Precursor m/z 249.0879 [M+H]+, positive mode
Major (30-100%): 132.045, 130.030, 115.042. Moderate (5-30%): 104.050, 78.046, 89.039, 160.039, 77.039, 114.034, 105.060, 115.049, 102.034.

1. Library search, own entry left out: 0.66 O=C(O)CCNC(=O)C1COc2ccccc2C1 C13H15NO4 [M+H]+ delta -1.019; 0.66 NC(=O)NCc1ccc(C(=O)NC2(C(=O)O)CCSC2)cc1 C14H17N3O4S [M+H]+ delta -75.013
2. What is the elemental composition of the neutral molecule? C12H12N2O4
3. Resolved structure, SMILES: COc1ccc(-c2cc(C(=O)O)[nH]n2)cc1OC
4. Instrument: Bruker timsTOF Pro 2
5. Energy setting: 60 eV
6. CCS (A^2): 235.7
